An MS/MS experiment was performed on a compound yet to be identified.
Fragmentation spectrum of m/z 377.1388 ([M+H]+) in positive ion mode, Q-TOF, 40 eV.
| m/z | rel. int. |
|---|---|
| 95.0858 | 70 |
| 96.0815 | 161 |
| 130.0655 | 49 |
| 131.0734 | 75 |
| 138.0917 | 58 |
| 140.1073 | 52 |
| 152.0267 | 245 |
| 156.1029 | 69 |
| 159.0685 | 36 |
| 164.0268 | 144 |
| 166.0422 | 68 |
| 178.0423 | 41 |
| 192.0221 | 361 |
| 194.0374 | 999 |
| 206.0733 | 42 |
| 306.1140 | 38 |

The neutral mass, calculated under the [M+H]+ assumption, is 377.1388 - 1.0073 = 376.1315 Da.
Within 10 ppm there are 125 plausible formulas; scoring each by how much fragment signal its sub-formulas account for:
C16H20N6O3S -0.6 ppm, 100%
C13H18F2N6O5 +2.3 ppm, 100%
C18H21ClN4O3 +3.5 ppm, 100%
Coverage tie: C18H21ClN4O3 and C16H20N6O3S. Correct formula C18H21ClN4O3, mass error +3.5 ppm, RDBE 10.
Taking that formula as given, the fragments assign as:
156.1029 C8H14NO2+, loss of C10H8ClN3O
140.1073 C8H14NO+, loss of C10H8ClN3O2
138.0917 C8H12NO+, loss of C10H10ClN3O2
96.0815 C6H10N+, loss of C12H12ClN3O3
95.0858 C7H11+, loss of C11H11ClN4O3
Substructures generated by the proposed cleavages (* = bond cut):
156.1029 *N1CCCC(CCC(=O)O)C1
96.0815 *CC1CCCN(*)C1
Assigned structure Cc1c(C(=O)N2CCCC(CCC(=O)O)C2)nnn1-c1ccccc1Cl; molecular formula C18H21ClN4O3.
